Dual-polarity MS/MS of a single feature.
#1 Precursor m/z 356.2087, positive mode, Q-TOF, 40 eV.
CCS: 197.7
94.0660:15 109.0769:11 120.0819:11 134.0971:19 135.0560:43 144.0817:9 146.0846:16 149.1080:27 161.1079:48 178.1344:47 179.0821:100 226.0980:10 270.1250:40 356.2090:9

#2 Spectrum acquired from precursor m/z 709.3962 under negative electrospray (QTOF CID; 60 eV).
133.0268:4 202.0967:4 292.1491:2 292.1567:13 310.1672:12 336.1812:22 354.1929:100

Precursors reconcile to 355.2014 from 356.2087 as [M+H]+, 355.2017 from 709.3962 as [2M-H]-.
Formula: C19H25N5O2
Fragments: from the [M+H]+ precursor, 179.0821 C9H11N2O2+, 178.1344 C10H16N3+, 161.1079 C10H13N2+, 149.1080 C9H13N2+, 135.0560 C7H7N2O+
Smiles: C1c2c(C(=O)N3CCc4nc(C(C)C)ncc4C3)n[nH]c2C(C)OC1C
